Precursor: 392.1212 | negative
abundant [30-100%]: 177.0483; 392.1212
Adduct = [M-H]-
Neutral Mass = 393.1293
Candidate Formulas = C12H15F4N9O2 (0.0 ppm), C14H21F2N5O4S (+0.6 ppm), C17H23N5O2S2 (-2.1 ppm); 69 CHNOPSFCl formulas within 5 ppm
Formula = C17H23N5O2S2
Fragments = 177.0483 C9H9N2S-
Smiles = Cc1nn(CCNS(=O)(=O)c2c(C)nn(C)c2C)c(C)c1-c1ccsc1
Instrument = Orbitrap ID-X
Collision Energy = NCE 20%
